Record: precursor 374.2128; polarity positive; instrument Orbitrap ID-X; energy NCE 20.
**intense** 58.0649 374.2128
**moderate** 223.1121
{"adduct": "[M+H]+", "candidate_formulas": "C14H32FN3O5S (+2.3 ppm), C10H31N9O2S2 (+3.5 ppm), C25H27NO2 (+3.6 ppm), C12H29F2N7O2S (-4.4 ppm); 23 CHNOPSFCl formulas within 5 ppm", "formula": "C25H27NO2", "precursor_ion": "C25H28NO2+", "fragments": "223.1121 C16H15O+, 58.0649 C3H8N+", "class": "Phenylpropanoids and polyketides / Stilbenes", "np_class": "Shikimates and Phenylpropanoids > Flavonoids > Chalcones", "smiles": "c1ccccc1C(CC)=C(c1ccc(O)cc1)c1ccc(OCCNC)cc1", "name": "Endoxifen"}
